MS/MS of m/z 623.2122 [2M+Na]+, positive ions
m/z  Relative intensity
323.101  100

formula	C16H16N2O4
precursor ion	C32H32N4NaO8+
fragments	323.101 C16H16N2NaO4+
instrument	Bruker timsTOF Pro 2
collision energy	40 eV
ccs	234.0
